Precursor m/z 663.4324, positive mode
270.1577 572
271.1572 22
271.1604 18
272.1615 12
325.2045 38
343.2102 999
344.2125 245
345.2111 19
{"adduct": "[2M+Na]+", "formula": "C17H28N4O2", "fragments": "343.2102 C17H28N4NaO2+; 270.1577 C14H21N3NaO+", "smiles": "C1CN(Cc2ccn(C3CCCC3)n2)CC(O)(CC(=O)NC)C1", "name": "2-{1-[(1-cyclopentyl-1H-pyrazol-3-yl)methyl]-3-hydroxypiperidin-3-yl}-N-methylacetamide", "instrument": "Bruker timsTOF Pro 2", "collision_energy": "60 eV", "ccs": "246.4"}
